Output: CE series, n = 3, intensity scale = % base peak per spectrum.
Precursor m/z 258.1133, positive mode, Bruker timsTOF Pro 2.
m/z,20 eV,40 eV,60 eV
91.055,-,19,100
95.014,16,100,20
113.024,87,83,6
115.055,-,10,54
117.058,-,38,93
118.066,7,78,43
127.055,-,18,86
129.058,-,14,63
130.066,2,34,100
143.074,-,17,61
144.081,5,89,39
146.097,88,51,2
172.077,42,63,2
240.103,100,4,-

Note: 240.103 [C15H14NO2+] is the top peak at low CE, replaced by 130.066 [C9H8N+] once the energy is high.
Adduct:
[M+H]+
What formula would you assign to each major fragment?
240.103 C15H14NO2+, 172.077 C11H10NO+, 146.097 C10H12N+, 144.081 C10H10N+, 143.074 C10H9N+, 130.066 C9H8N+, 129.058 C9H7N+, 127.055 C10H7+
What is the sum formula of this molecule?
C15H15NO3
Annotated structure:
O=C(O)C1(C(=O)N2CC3(CC3)c3ccccc32)CC1
